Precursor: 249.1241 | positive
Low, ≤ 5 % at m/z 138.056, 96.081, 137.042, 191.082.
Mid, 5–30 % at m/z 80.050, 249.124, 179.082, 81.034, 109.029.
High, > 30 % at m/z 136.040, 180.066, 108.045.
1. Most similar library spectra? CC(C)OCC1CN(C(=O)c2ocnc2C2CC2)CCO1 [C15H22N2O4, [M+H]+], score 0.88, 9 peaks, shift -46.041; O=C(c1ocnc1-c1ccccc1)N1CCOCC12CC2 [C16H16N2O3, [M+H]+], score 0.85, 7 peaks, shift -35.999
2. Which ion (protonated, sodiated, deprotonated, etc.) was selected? [M+H]+
3. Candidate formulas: C10H17FN2O4 (-1.7 ppm), C13H16N2O3 (+2.9 ppm), C11H21O4P (-3.7 ppm), C8H16F4N2O2 (+8.2 ppm); 10 CHNOPSFCl formulas within 10 ppm
4. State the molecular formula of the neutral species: C13H16N2O3
5. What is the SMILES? O=C(c1ocnc1C1CC1)N1CCOCC12CC2
6. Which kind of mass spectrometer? Bruker timsTOF Pro 2
7. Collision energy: stepped 20/40/60 eV
8. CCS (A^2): 153.4
